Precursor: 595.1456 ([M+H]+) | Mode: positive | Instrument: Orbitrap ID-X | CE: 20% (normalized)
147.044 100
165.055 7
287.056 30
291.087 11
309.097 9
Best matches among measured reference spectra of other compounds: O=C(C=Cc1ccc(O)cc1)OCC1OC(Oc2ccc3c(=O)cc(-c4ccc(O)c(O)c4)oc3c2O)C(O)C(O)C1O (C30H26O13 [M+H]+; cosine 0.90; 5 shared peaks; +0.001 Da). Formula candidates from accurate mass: C30H26O13 (+1.7 ppm), C16H29ClF5N6O8P (-1.7 ppm), C30H25F6O4P (-1.9 ppm), C25H24F2N4O11 (-4.4 ppm); 478 CHNOPSFCl formulas within 5 ppm. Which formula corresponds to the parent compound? C30H26O13. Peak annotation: 309.097 C15H17O7+, 291.087 C15H15O6+, 287.056 C15H11O6+, 165.055 C9H9O3+, 147.044 C9H7O2+. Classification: Phenylpropanoids and polyketides > Flavonoids > Flavonoid glycosides. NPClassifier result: Shikimates and Phenylpropanoids > Flavonoids > Flavonols. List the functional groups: ester, phenol, alcohol, glycoside, benzene ring. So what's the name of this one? Tiliroside. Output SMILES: c1cc(O)ccc1-c1oc2cc(O)cc(O)c2c(=O)c1OC1OC(COC(=O)C=Cc2ccc(O)cc2)C(O)C(O)C1O. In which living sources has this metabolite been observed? Quercus ilex, Phlomoides spectabilis, among others.
